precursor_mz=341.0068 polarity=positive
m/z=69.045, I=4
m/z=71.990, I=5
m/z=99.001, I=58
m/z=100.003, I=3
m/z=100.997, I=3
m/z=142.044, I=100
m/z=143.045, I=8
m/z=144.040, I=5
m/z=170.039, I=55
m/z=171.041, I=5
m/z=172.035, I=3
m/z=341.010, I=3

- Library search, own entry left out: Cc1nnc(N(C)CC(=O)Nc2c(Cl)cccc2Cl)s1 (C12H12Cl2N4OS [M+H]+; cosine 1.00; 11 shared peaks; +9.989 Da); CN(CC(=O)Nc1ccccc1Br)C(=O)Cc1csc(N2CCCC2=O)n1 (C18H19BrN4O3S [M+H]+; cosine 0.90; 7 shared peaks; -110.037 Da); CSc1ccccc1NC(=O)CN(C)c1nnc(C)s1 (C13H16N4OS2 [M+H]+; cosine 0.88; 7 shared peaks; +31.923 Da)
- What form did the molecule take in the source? [M+H]+
- Monoisotopic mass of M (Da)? 339.9993
- Formula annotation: C12H13BrN4OS
- Canonical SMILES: Cc1nnc(N(C)CC(=O)Nc2ccccc2Br)s1
- Name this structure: N-(2-bromophenyl)-2-[methyl(5-methyl-1,3,4-thiadiazol-2-yl)amino]acetamide
- Instrument: Bruker timsTOF Pro 2
- Collision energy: 20/40/60 eV combined
- CCS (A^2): 166.7
